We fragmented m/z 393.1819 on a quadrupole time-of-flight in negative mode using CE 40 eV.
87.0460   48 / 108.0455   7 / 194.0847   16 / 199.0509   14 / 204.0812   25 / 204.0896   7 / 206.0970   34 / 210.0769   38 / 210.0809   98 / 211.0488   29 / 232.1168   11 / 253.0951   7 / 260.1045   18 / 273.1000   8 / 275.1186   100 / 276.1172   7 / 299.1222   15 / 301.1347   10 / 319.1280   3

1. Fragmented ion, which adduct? [M-H]-
2. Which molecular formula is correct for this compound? C23H26N2O4
3. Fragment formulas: 275.1186 C18H15N2O-; 210.0809 C13H10N2O-; 87.0460 C4H7O2-
4. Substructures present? amide, alcohol, methoxy, benzene ring, indole
5. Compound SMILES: C1CC(O)(COC)C(NC(=O)c2cn(Cc3ccccc3)c3ccccc23)CO1
